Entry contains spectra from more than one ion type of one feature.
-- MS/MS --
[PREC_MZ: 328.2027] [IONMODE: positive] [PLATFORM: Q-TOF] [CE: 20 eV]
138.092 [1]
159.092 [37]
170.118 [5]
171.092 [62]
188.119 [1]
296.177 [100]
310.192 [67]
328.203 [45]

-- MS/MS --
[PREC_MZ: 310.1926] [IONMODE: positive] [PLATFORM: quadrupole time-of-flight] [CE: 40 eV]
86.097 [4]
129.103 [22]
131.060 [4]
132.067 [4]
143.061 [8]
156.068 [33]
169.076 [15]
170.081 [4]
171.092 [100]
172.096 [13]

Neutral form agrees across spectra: 327.1954 from 328.2027 as [M+H]+; 327.1959 from 310.1926 as [M+H-H2O]+.
What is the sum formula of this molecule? C19H25N3O2
What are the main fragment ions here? from the [M+H-H2O]+ precursor, 171.092 C11H11N2+; 169.076 C11H9N2+; 156.068 C10H8N2+; 143.061 C9H7N2+; 86.097 C5H12N+
Compound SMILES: c12ccccc1n(C1CC1)c(CNC1CCC(C(=O)OC)CC1)n2
